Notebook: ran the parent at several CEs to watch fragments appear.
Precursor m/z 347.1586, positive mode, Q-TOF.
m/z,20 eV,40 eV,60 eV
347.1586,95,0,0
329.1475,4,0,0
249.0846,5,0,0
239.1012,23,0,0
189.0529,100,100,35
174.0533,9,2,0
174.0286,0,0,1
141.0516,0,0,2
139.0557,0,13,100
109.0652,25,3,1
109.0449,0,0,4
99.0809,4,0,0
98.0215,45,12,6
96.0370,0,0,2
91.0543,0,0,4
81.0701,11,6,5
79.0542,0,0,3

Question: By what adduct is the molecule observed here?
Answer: [M+H]+
Question: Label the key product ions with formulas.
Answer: 239.1012 C9H14F3N2O2+; 189.0529 C9H8F3O+; 109.0652 C7H9O+; 98.0215 C2H3F3N+; 81.0701 C6H9+
Question: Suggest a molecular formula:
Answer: C16H21F3N2O3
Question: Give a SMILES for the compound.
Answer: COc1ccc(C(NC(=O)NC2CCC(O)CC2)C(F)(F)F)cc1
